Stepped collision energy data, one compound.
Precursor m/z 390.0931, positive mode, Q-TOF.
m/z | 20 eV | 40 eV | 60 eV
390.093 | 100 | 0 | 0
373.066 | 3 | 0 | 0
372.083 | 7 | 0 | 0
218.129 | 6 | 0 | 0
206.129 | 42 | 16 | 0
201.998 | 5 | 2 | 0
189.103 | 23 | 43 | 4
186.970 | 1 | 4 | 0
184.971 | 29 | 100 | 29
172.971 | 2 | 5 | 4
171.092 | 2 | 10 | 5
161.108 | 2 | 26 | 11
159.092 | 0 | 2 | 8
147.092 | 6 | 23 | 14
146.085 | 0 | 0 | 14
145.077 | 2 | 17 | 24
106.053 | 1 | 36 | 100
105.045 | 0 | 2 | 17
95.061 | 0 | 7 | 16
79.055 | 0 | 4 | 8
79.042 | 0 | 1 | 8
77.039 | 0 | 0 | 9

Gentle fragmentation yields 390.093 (C17H21BrN5O+) as the main ion, while stronger fragmentation makes 106.053 (C6H6N2+) the main ion.
1. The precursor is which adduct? [M+H]+
2. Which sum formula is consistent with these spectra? C17H20BrN5O
3. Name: N-[(2-amino-5-bromopyridin-3-yl)methyl]-1-(1-methyl-1H-pyrazol-5-yl)bicyclo[2.1.1]hexane-5-carboxamide
4. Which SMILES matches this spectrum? Cn1nccc1C12CCC(C1)C2C(=O)NCc1cc(Br)cnc1N
